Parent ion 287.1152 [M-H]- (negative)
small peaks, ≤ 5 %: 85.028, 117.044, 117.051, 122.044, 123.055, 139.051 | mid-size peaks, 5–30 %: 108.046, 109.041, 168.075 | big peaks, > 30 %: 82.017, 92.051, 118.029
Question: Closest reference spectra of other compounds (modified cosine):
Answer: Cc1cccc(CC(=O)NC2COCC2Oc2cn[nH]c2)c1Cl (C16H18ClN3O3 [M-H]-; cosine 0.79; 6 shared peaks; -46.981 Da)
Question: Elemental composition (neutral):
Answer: C14H16N4O3
Question: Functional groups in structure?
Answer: amide, pyridine, pyrazole
Question: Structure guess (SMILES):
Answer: C1OCC(NC(=O)Cc2ccncc2)C1Oc1cn[nH]c1
Question: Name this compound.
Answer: N-[(3S,4S)-4-(1H-pyrazol-4-yloxy)oxolan-3-yl]-2-(pyridin-4-yl)acetamide
Question: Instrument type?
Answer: Bruker timsTOF Pro 2
Question: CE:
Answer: 40 eV
Question: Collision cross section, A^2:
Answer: 165.0
